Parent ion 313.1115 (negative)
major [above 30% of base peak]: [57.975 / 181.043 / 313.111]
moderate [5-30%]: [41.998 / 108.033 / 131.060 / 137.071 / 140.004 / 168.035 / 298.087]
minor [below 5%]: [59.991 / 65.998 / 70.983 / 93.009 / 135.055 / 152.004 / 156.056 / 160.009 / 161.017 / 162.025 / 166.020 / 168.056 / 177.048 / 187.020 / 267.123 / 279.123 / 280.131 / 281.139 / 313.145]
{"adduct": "[M-H]-", "formula": "C16H18N4OS", "fragments": "181.043 C8H9N2OS-, 137.071 C7H9N2O-, 41.998 CNO-", "diagnostic_ions": "41.998 = cyanate", "groups": "thioether; benzene ring; imidazole; pyrimidine", "smiles": "CCCc1cc(=O)nc(SCc2nc3ccccc3n2C)[nH]1", "instrument": "Orbitrap ID-X, MSn scans merged into one pseudo-MS2", "collision_energy": "merged NCE 20/40/45/60"}
